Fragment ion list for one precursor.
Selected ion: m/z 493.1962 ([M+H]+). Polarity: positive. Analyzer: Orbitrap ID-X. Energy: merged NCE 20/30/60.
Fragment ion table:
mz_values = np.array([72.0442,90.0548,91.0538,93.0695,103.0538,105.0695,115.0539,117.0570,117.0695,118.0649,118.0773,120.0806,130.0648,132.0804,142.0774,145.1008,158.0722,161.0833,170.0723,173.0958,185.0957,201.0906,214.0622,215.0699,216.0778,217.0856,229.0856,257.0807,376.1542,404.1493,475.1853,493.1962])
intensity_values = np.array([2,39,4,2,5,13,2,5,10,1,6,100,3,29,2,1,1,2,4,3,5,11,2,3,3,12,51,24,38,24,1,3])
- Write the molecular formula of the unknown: C27H28N2O7
- Structural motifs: carboxylic acid; amide; benzene ring
- Give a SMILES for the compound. Cc1cc(OCC(=O)NC(Cc2ccccc2)C(=O)NCCC(=O)O)c2c3c(c(=O)oc2c1)CCC3
- Identify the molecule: EiM07-17368
